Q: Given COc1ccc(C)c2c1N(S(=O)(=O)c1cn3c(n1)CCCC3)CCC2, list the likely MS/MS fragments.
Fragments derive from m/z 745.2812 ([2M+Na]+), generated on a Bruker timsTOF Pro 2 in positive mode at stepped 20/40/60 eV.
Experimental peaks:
Peak mz I(rel) label
1 145.0742 459 C7H10N2Na+
2 198.0891 79 C11H13NNaO+
3 209.0359 46
4 384.1351 1000 C18H23N3NaO3S+
5 745.2841 113
